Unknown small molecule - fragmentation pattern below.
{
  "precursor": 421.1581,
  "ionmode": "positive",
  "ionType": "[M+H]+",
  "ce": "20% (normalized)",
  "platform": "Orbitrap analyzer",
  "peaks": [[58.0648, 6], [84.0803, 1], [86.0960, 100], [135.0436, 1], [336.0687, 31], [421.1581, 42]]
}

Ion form [M+H]+; neutral M computed as 421.1581 - 1.0073 = 420.1508.
Elemental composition C24H24N2O3S (+0.1 ppm, RDBE 14), picked from 95 formulas within 5 ppm.
Product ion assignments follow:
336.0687 C19H14NO3S+, loss of piperidine (C5H11N)
86.0960 C5H12N+, loss of C19H13NO3S
58.0648 C3H8N+, loss of C21H17NO3S
Bond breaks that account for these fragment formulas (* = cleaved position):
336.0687 *Cc1c(O)c(CC)cc2c(=O)c(-c3nc4ccccc4s3)coc12
86.0960 *N1CCCCC1
Compound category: Organoheterocyclic compounds > Benzopyrans > 1-benzopyrans
Identification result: SZL P1-41 (C24H24N2O3S) with SMILES CCc1cc2c(=O)c(-c3nc4ccccc4s3)coc2c(CN2CCCCC2)c1O.
